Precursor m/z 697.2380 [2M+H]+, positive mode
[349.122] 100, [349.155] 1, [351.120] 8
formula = C17H20N2O4S
fragments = 349.122 C17H21N2O4S+
instrument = Bruker timsTOF Pro 2
collision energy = 20 eV
ccs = 253.8
